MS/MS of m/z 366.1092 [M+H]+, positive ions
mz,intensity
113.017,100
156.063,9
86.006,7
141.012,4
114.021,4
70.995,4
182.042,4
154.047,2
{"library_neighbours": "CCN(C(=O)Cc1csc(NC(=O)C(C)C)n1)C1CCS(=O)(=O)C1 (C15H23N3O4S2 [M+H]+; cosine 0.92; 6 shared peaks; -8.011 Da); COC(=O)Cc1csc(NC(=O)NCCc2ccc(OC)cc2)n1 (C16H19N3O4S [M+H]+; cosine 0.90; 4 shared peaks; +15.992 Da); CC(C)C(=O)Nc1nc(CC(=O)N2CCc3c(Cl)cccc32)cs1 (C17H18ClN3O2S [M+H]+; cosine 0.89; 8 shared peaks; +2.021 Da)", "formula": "C17H17F2N3O2S", "fragments": "182.042 C9H6F2NO+; 156.063 C8H8F2N+; 141.012 C5H5N2OS+; 113.017 C4H5N2S+; 86.006 C3H4NS+", "smiles": "CC(C)C(=O)Nc1nc(CC(=O)N2CCc3c(F)cc(F)cc32)cs1", "instrument": "Bruker timsTOF Pro 2", "collision_energy": "60 eV", "ccs": "189.1"}
